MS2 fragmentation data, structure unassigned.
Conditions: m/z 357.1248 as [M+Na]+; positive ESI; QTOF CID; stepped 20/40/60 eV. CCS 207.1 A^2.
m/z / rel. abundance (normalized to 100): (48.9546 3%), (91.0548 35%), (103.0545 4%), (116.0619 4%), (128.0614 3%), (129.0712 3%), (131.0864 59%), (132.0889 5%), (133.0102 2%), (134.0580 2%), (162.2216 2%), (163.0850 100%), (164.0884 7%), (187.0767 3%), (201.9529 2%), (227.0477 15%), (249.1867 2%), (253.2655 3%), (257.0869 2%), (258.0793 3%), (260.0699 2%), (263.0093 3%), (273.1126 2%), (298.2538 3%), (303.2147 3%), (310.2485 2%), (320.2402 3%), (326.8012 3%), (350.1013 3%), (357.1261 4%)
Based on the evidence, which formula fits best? C17H22N2O3S
Resolved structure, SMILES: c12ccccc1C(S(=O)(=O)Cc1noc(CCCC)n1)CCC2
